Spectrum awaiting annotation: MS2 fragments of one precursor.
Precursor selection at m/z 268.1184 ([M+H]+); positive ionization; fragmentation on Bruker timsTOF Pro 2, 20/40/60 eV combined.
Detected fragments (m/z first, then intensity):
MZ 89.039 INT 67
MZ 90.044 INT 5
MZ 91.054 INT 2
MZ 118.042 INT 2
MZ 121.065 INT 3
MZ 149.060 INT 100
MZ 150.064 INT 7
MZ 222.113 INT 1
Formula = C13H17NO5
Smiles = COCc1ccc(C(=O)NCC(C)(O)C(=O)O)cc1
